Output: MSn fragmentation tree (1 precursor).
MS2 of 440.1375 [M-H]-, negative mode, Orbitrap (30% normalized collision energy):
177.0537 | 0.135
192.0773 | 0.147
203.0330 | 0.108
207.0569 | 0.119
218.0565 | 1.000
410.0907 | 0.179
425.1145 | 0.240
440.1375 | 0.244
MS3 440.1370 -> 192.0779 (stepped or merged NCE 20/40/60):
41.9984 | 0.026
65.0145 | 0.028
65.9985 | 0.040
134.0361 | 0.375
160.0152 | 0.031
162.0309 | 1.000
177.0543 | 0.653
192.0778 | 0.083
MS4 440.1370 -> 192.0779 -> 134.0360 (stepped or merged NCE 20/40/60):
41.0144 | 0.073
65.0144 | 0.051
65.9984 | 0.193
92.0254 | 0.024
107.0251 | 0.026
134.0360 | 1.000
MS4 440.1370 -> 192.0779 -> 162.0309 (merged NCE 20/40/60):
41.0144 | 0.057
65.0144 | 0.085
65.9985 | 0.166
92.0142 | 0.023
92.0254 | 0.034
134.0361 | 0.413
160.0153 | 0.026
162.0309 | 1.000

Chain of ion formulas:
C21H19FN5O5- -(C12H9FN2O3)-> C9H10N3O2- -(C3H6O)-> C6H4N3O-
C21H19FN5O5- -(C12H9FN2O3)-> C9H10N3O2- -(C2H6)-> C7H4N3O2-
Formula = C21H20FN5O5
Smiles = COc1cc2nc(NC(=O)CN3C(=O)NC(C)(c4ccc(F)cc4)C3=O)[nH]c2cc1OC
